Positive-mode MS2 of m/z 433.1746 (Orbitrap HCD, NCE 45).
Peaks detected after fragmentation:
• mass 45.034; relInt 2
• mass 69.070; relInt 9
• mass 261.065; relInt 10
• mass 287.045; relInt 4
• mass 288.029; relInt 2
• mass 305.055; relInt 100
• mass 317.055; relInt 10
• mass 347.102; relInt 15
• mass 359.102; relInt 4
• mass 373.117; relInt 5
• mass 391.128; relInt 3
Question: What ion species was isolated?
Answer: [M+H]+
Question: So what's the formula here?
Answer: C20H25ClN6O3
Question: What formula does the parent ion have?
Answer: C20H26ClN6O3+
Question: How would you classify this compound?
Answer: Purines and purine derivatives
Question: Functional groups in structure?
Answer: carboxylic acid, alcohol, aniline nitrogen, benzene ring, imidazole, pyrimidine, aryl chloride
Question: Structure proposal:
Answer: CC(C)C(CO)Nc1nc(Nc2ccc(C(=O)O)c(Cl)c2)c2ncn(C(C)C)c2n1
Question: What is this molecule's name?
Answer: Purvalanol B
